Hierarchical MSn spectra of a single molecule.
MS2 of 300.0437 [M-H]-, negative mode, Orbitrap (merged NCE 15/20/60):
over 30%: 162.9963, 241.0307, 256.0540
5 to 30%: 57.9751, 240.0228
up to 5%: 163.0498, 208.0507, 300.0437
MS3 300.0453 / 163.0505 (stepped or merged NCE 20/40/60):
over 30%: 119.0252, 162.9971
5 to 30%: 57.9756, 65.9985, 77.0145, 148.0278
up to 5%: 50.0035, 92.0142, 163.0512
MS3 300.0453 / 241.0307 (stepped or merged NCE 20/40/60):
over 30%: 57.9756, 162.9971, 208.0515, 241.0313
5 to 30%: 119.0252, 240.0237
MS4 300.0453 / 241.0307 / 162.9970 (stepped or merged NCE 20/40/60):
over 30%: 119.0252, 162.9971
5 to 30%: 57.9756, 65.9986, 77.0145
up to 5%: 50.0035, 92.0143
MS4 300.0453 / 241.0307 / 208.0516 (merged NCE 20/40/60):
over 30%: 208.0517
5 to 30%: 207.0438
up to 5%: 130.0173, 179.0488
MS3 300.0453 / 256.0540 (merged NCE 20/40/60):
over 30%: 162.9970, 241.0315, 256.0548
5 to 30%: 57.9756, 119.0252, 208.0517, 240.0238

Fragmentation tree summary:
C14H10N3O3S-, minus C2H3O2 gives C12H7N3OS-, minus C5H4N gives C7H3N2OS-
C14H10N3O3S-, minus C2H3O2 gives C12H7N3OS-, minus HS gives C12H6N3O-
C14H10N3O3S-, minus CO2 gives C13H10N3OS-
What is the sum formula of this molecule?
C14H11N3O3S
SMILES:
COc1ccc2nc(Sc3ncccc3C(=O)O)[nH]c2c1
Compound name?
2-[(6-methoxy-1H-1,3-benzodiazol-2-yl)sulfanyl]pyridine-3-carboxylic acid
